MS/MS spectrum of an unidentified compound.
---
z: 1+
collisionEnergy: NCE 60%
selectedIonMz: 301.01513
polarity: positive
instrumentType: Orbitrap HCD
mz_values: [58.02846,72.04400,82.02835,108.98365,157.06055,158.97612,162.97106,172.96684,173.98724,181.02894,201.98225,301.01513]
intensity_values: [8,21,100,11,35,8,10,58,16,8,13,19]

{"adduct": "[M+H]+", "formula": "C12H10Cl2N2O3", "smiles": "Cn1c(Oc2ccc(Cl)c(Cl)c2)cc(=O)n(C)c1=O"}
